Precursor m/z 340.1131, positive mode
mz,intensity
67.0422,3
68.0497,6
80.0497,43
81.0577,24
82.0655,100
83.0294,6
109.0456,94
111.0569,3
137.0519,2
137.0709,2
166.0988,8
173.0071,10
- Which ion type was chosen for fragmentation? [M+H]+
- Which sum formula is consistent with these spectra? C15H18FN3O3S
- Please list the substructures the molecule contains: sulfonamide; benzene ring; piperidine; aryl fluoride
- Which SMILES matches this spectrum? Cc1cc(F)cc(S(=O)(=O)N2CCC(c3nc(C)no3)CC2)c1
- Instrument: Bruker timsTOF Pro 2
- Which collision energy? 40 eV
- Collision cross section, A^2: 173.1
